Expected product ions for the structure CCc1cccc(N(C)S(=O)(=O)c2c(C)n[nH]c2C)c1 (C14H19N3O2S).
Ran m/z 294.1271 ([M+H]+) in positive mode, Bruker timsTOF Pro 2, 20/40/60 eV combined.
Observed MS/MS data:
77.038,3(C6H5+) 79.054,3(C6H7+) 81.045,3(C4H5N2+) 91.054,3(C7H7+) 95.061,20(C5H7N2+)
96.068,53(C5H8N2+) 106.065,8(C7H8N+) 119.073,5(C8H9N+) 120.081,14(C8H10N+) 121.088,6(C8H11N+)
134.097,34(C9H12N+) 135.105,40(C9H13N+) 159.023,2 161.038,7 294.128,100(C14H20N3O2S+)
